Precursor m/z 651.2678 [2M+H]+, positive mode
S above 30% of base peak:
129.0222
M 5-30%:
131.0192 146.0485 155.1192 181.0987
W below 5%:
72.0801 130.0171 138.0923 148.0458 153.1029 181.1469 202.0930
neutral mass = 325.1306
formula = C14H20ClN5O2
smiles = N(Cc1nn(C)cc1Cl)C(=O)NCC1CC(=O)N(C2CC2)C1
name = 3-[(4-chloro-1-methyl-1H-pyrazol-3-yl)methyl]-1-[(1-cyclopropyl-5-oxopyrrolidin-3-yl)methyl]urea
instrument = Bruker timsTOF Pro 2
collision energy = 60 eV
ccs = 242.0
